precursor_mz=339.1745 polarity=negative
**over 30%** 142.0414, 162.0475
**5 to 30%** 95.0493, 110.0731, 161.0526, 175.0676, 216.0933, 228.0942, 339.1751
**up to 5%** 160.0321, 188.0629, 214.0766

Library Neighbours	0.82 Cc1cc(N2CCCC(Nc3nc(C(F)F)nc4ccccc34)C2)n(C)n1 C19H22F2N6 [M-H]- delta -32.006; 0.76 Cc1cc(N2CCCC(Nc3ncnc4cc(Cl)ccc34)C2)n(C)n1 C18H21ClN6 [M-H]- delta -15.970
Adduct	[M-H]-
Neutral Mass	340.1812
Formula	C18H21FN6
Rdbe	11
Smiles	Cc1cc(N2CCCC(Nc3ncnc4c(F)cccc34)C2)n(C)n1
Instrument	Bruker timsTOF Pro 2
Collision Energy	40 eV
Ccs	185.8
